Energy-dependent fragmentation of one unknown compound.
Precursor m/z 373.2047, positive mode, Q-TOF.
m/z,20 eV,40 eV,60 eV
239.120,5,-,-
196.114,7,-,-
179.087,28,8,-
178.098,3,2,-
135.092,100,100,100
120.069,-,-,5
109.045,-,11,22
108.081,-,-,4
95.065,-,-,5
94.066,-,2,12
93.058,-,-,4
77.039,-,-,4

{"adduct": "[M+H]+", "fragments": "179.087 C11H12FO+; 109.045 C7H6F+", "formula": "C20H25FN4O2", "name": "1-[(4-fluorophenyl)(oxolan-2-yl)methyl]-3-(1-methyl-4,5,6,7-tetrahydro-1H-indazol-4-yl)urea", "smiles": "Cn1ncc2c1CCCC2NC(=O)NC(c1ccc(F)cc1)C1CCCO1"}
